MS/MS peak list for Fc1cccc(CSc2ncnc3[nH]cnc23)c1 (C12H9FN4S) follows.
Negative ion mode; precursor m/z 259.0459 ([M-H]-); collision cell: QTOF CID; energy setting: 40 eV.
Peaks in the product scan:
150.000 : 100%; 117.021 : 14%; 122.990 : 10%; 225.058 : 3%
